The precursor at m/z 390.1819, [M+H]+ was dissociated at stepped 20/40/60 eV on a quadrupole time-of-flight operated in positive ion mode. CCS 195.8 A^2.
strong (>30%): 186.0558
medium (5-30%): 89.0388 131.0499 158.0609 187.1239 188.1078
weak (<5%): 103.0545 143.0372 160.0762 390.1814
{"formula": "C23H23N3O3", "fragments": "186.0558 C11H8NO2+, 158.0609 C10H8NO+, 89.0388 C7H5+", "rdbe": "14", "groups": "amide, lactam, benzene ring, pyridine", "smiles": "C1(=O)CCCN1CC(NC(=O)c1cn(C)c(=O)c2ccccc12)c1ccccc1"}
